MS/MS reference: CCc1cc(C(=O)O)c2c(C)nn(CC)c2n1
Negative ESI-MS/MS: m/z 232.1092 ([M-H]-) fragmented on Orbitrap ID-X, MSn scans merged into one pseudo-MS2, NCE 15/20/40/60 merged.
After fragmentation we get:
m/z 232.1091 | ab 4
m/z 188.1189 | ab 38
m/z 160.0876 | ab 100
m/z 159.0798 | ab 10
m/z 158.0720 | ab 25
m/z 145.0642 | ab 90
